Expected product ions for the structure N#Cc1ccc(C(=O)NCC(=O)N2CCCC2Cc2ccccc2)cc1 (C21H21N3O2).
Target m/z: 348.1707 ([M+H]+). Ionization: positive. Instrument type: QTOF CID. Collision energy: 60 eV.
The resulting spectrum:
SHORT [below 5%]	105.071 [C8H9+], 75.022 [C6H3+]
MEDIUM [5-30%]	117.070 [C9H9+], 115.055 [C9H7+]
TALL [above 30% of base peak]	130.029 [C8H4NO+], 102.034 [C7H4N+], 91.055 [C7H7+]
CCS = 183.3
